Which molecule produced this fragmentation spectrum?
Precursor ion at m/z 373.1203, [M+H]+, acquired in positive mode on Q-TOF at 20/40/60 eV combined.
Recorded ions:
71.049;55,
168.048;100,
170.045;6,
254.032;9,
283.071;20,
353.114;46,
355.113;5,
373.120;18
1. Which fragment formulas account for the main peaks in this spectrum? 353.114 C17H19F2N2O2S+, 283.071 C13H13F2N2OS+, 71.049 C4H7O+
2. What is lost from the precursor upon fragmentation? FH (hydrogen fluoride) to 353.114
3. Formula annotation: C17H19F3N2O2S
4. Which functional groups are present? aniline nitrogen, benzene ring, thiazole, trifluoromethyl
5. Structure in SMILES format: CCOc1ccc(C(F)(F)F)cc1NCc1csc(C2CCCO2)n1
6. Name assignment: 2-ethoxy-N-{[2-(oxolan-2-yl)-1,3-thiazol-4-yl]methyl}-5-(trifluoromethyl)aniline
